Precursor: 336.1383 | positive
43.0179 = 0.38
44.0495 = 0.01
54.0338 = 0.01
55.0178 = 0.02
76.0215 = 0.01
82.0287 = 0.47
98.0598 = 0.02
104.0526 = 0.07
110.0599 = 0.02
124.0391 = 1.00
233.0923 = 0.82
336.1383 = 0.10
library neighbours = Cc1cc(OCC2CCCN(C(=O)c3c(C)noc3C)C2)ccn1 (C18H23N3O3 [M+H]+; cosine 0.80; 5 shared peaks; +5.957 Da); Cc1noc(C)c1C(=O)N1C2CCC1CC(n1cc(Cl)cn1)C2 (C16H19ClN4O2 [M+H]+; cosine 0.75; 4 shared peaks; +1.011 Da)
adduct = [M+H]+
formula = C16H21N3O3S
fragments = 233.0923 C12H13N2O3+, 124.0391 C6H6NO2+, 104.0526 C4H10NS+, 82.0287 C4H4NO+, 43.0179 C2H3O+
smiles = Cc1noc(C)c1C(=O)NCC(c1ccoc1)N1CCSCC1
instrument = Orbitrap ID-X, MSn scans merged into one pseudo-MS2
collision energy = NCE 20/30/40/60 merged
